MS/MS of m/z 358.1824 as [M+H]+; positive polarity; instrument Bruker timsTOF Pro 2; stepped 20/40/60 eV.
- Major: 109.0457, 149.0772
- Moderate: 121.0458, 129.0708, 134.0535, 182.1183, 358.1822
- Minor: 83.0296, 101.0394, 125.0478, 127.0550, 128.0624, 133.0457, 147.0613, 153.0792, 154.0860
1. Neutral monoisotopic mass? 357.1740
2. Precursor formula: C21H25FNO3+
3. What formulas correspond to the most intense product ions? 149.0772 C10H10F+; 121.0458 C8H6F+; 109.0457 C7H6F+
4. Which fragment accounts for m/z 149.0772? C10H10F+
5. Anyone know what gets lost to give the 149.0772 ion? C11H15NO3
6. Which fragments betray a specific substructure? 109.0457 = fluorobenzyl
7. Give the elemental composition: C21H24FNO3
8. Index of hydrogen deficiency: 10
9. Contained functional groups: amide; benzene ring; aryl fluoride
10. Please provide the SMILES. CCOc1ccc(OCC)c(NC(=O)C2(c3cccc(F)c3)CCC2)c1
11. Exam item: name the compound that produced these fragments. N-(2,5-diethoxyphenyl)-1-(3-fluorophenyl)cyclobutane-1-carboxamide
